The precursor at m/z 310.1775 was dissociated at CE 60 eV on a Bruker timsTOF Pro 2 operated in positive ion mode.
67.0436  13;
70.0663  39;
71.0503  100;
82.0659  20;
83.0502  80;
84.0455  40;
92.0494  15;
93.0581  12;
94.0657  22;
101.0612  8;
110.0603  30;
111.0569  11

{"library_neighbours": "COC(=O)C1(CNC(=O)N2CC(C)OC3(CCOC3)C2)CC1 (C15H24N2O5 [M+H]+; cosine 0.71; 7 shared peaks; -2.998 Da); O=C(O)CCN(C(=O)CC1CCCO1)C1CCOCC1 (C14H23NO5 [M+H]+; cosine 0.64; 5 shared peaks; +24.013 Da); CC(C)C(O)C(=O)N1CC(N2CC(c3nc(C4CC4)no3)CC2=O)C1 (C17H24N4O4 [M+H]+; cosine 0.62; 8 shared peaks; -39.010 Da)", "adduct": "[M+H]+", "neutral_mass": "309.1689", "candidate_formulas": "C8H20F5N7 (+0.6 ppm), C12H24FN3O5 (+0.7 ppm), C14H28ClNO4 (-1.5 ppm), C15H23N3O4 (+4.4 ppm), C10H24ClN7O2 (+7.2 ppm); 21 CHNOPSFCl formulas within 10 ppm", "formula": "C15H23N3O4", "smiles": "CCc1noc(C)c1NC(=O)N1CC(C)OC2(CCOC2)C1"}
